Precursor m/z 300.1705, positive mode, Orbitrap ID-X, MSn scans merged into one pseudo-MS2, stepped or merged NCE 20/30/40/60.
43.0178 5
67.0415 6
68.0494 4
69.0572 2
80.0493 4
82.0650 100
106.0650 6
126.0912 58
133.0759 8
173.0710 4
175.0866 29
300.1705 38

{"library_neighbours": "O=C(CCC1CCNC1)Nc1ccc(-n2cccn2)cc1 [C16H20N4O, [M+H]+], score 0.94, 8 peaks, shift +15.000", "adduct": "[M+H]+", "candidate_formulas": "C17H21N3O2 (-0.5 ppm), C10H21N9S (-2.8 ppm), C11H27Cl2N5 (-3.8 ppm); 12 CHNOPSFCl formulas within 5 ppm", "formula": "C17H21N3O2", "fragments": "175.0866 C10H11N2O+; 126.0912 C7H12NO+; 82.0650 C5H8N+", "smiles": "Cc1ncc(-c2ccc(NC(=O)CCC3CCNC3)cc2)o1"}
